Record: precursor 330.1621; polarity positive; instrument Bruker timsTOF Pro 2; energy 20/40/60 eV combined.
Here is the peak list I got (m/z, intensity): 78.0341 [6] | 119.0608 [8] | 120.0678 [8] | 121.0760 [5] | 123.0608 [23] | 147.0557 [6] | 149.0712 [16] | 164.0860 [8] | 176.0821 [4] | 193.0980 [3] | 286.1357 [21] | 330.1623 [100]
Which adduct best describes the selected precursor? [M+H]+. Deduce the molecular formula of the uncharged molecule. C18H20FN3O2. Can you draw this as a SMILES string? Cc1ccc(CNC(=O)c2ccc(N3CCOCC3)nc2)cc1F.
